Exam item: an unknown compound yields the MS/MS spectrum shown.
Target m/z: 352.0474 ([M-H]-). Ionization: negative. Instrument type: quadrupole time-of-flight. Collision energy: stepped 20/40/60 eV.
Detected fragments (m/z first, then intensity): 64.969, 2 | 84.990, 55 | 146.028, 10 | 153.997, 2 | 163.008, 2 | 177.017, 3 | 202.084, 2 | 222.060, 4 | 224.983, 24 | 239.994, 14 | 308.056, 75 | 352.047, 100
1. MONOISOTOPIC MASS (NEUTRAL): 353.0545
2. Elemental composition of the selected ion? C13H13F3NO5S-
3. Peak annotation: 308.056 C12H13F3NO3S-; 146.028 C5H8NO2S-; 84.990 CF3O-
4. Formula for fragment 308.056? C12H13F3NO3S-
5. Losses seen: CO2 (carbon dioxide) to 308.056
6. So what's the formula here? C13H14F3NO5S
7. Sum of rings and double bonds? 6
8. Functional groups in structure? carboxylic acid; sulfonamide; benzene ring; piperidine; trifluoromethyl
9. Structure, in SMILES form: O=C(O)C1CCN(S(=O)(=O)c2cccc(OC(F)(F)F)c2)CC1
